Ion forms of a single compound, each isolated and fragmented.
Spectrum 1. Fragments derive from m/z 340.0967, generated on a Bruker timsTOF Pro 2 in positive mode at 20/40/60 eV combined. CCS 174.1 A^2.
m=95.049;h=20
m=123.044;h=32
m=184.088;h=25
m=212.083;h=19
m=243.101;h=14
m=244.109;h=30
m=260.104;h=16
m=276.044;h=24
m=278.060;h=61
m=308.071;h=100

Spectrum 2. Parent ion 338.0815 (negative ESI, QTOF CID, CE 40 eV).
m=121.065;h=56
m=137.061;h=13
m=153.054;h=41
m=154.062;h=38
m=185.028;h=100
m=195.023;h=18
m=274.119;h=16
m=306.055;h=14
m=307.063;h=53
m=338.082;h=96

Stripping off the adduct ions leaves 339.0894 from 340.0967 as [M+H]+; 339.0888 from 338.0815 as [M-H]-.
Formula: C14H17N3O5S
Fragments: from the [M+H]+ precursor, 308.071 C13H14N3O4S+; 278.060 C12H12N3O3S+; 276.044 C12H10N3O3S+
Smiles: COCc1cccc(S(=O)(=O)Nc2cc(C(=O)OC)nn2C)c1
